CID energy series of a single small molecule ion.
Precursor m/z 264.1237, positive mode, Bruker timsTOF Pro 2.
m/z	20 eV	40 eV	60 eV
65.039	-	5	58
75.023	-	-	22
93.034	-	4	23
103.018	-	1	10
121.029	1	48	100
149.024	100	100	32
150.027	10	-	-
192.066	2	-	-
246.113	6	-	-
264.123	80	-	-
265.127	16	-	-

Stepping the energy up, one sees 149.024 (C8H5O3+) lose its lead to 121.029 (C7H5O2+).
ADDUCT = [M+H]+
FRAGMENTS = 149.024 C8H5O3+; 121.029 C7H5O2+; 93.034 C6H5O+; 75.023 C6H3+; 65.039 C5H5+
FORMULA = C14H17NO4
SMILES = CN(CC1CCOC1)C(=O)c1cccc(C(=O)O)c1
